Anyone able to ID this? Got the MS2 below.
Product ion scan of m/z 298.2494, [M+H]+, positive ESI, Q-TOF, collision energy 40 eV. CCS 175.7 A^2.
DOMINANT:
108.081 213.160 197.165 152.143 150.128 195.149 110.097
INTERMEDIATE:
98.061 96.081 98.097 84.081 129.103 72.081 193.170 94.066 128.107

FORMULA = C16H31N3O2
SMILES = CC(C)NC(=O)CN1CCC(O)(CN2CCCCC2)CC1
